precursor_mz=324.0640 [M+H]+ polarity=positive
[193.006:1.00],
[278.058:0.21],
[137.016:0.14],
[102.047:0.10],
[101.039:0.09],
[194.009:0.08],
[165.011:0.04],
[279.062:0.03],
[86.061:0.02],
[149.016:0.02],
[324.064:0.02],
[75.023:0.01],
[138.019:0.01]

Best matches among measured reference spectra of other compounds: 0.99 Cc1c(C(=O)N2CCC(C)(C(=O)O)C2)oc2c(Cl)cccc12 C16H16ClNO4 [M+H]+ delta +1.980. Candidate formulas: C15H14ClNO5 (+2.1 ppm), C16H15ClFNOS (+6.3 ppm), C9H14F4NO5P (+6.7 ppm), C6H13ClF3N7OS (+7.5 ppm), C9H12F2N5O4P (-8.6 ppm); 80 CHNOPSFCl formulas within 10 ppm. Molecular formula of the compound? C15H14ClNO5. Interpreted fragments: 278.058 C14H13ClNO3+, 193.006 C10H6ClO2+, 137.016 C8H6Cl+, 102.047 C8H6+, 101.039 C8H5+. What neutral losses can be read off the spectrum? CH2O2 (formic acid (or H2O + CO)) to 278.058. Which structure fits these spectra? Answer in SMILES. Cc1c(C(=O)N2CCOCC2C(=O)O)oc2c(Cl)cccc12. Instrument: Bruker timsTOF Pro 2. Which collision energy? 20/40/60 eV combined. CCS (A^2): 167.9.
